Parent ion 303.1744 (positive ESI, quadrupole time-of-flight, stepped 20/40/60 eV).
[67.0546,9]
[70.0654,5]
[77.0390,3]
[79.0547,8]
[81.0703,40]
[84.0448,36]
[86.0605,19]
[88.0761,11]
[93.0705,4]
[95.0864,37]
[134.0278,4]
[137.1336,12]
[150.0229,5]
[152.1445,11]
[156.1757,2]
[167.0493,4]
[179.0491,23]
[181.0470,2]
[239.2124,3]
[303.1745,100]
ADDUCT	[M+H]+
CANDIDATE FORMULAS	C22H22O (+0.2 ppm), C14H26N2O3S (+2.3 ppm), C16H27ClO3 (+7.4 ppm); 19 CHNOPSFCl formulas within 10 ppm
FORMULA	C14H26N2O3S
FRAGMENTS	95.0864 C7H11+; 84.0448 C4H6NO+; 81.0703 C6H9+
DIAGNOSTIC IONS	70.0654 = pyrrolinium (proline/pyrrolidine immonium)
GROUPS	sulfonamide, morpholine, pyrrolidine
SMILES	C1CCCC(C2CCCN2S(=O)(=O)N2CCOCC2)C1
